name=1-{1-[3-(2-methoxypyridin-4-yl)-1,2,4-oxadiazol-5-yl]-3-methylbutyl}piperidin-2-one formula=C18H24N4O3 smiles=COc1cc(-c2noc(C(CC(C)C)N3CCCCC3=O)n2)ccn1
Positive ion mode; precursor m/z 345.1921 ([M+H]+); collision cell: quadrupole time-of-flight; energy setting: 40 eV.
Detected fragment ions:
m/z 84.0822; 0.132 | 98.0973; 0.046 | 100.0766; 0.086 | 103.0303; 0.056 | 112.0768; 0.220 | 126.0923; 0.064 | 135.0562; 1.000 | 138.1287; 0.180 | 151.0507; 0.091 | 168.1393; 0.097 | 178.0619; 0.063 | 345.1938; 0.131.
CCS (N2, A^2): 191.3
